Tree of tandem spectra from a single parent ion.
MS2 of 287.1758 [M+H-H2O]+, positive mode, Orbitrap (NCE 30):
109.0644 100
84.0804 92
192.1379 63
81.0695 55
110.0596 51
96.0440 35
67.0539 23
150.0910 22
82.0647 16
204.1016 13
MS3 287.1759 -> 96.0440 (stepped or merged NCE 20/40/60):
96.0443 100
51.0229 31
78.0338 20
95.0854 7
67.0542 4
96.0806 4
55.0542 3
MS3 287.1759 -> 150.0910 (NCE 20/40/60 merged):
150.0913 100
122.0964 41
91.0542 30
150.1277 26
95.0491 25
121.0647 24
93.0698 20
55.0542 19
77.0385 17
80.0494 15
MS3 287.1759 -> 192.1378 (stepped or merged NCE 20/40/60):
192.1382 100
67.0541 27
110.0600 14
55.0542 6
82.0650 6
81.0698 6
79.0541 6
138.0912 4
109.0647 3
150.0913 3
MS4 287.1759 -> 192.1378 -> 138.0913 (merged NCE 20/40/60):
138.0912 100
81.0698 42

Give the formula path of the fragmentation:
C17H23N2O2+ -(C12H17NO)-> C5H6NO+
C17H23N2O2+ -(C8H11NO)-> C9H12NO+
C17H23N2O2+ -(C5H5NO)-> C12H18NO+ -(C4H6)-> C8H12NO+
FORMULA	C17H24N2O3
SMILES	CC(O)(CC(=O)N1CCC(Oc2ccccn2)CC1)C1CC1
